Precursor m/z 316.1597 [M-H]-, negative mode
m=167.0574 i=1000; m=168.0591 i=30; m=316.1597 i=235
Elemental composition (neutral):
C13H21F2N5O2
Which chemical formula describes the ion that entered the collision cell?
C13H20F2N5O2-
Annotate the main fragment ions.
167.0574 C6H7N4O2-
From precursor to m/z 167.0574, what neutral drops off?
C7H13F2N
What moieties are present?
methoxy; urea; piperidine
Structure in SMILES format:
COCc1nnc(CNC(=O)N2CC(C)C(F)(F)C(C)C2)[nH]1
Instrument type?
Bruker timsTOF Pro 2
CE:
stepped 20/40/60 eV
Collision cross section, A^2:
175.1
